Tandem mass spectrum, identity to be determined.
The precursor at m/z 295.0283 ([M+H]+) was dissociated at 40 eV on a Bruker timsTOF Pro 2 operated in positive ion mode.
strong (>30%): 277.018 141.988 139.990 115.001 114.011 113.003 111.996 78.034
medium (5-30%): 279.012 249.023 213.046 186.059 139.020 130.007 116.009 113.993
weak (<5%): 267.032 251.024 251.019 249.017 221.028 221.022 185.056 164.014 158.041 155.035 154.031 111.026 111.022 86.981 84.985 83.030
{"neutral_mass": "294.0207", "precursor_ion": "C13H9ClFN2O3+", "fragments": "277.018 C13H7ClFN2O2+; 249.023 C12H7ClFN2O+; 221.028 C11H7ClFN2+; 213.046 C12H6FN2O+; 139.020 C7H4FO2+; 114.011 C5H5ClN+; 78.034 C5H4N+", "neutral_losses": "H2O (water) to 277.018, CH2O2 (formic acid (or H2O + CO)) to 249.023", "formula": "C13H8ClFN2O3", "rdbe": "10", "groups": "carboxylic acid; amide; benzene ring; pyridine; aryl fluoride; aryl chloride", "smiles": "O=C(O)c1cc(NC(=O)c2ccncc2Cl)ccc1F", "name": "5-(3-chloropyridine-4-amido)-2-fluorobenzoic acid"}
